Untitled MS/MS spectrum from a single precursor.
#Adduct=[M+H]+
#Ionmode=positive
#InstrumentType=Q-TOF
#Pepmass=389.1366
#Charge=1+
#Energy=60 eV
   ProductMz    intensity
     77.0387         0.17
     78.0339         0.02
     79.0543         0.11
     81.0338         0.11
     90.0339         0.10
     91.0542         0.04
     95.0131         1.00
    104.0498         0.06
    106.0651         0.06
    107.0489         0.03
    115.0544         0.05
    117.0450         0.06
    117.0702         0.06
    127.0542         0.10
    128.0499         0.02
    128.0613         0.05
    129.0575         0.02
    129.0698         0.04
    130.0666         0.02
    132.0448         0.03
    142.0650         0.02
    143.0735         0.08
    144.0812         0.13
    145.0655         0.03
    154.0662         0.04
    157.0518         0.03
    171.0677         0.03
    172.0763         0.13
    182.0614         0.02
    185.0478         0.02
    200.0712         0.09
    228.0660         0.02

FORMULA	C20H16N6O3
SMILES	c1c(NC(=O)c2ccc(C)c(NC(=O)c3ccco3)c2)cccc1-n1cnnn1
NAME	N-(2-methyl-5-{[3-(1H-1,2,3,4-tetrazol-1-yl)phenyl]carbamoyl}phenyl)furan-2-carboxamide
